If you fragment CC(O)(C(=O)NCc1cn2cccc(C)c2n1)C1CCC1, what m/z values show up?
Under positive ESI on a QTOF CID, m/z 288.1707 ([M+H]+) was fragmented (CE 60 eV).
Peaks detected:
# Ion m/z  relative abundance
145.0765  800
119.0609  999
118.0649  27
92.0498  384
91.0547  22
81.0696  48
79.0539  47
77.0388  24
CCS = 168.5
